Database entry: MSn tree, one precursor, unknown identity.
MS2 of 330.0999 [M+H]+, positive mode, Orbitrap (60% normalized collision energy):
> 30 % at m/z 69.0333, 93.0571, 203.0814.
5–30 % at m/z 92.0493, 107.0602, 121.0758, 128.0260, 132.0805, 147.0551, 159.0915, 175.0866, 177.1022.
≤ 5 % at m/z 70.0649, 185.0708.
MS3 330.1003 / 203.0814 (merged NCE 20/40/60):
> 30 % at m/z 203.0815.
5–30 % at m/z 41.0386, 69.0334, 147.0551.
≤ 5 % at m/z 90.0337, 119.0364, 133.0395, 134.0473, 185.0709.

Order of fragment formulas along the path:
C17H17ClN3O2+, minus C6H6ClN gives C11H11N2O2+
FORMULA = C17H16ClN3O2
SMILES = O=C(Nc1ccc(Cl)cc1)Nc1ccc(N2CCCC2=O)cc1
